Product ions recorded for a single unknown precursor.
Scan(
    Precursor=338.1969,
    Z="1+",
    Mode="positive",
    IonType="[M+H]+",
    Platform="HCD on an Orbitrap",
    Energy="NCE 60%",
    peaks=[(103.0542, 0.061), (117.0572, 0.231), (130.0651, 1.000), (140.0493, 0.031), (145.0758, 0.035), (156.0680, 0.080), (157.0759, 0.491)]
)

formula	C19H23N5O
name	rac-(1R,2R)-2-{[(1-phenyl-1H-pyrazol-5-yl)methyl]amino}-4-[(1H-pyrazol-1-yl)methyl]cyclopentan-1-ol
smiles	OC1CC(Cn2cccn2)CC1NCc1ccnn1-c1ccccc1
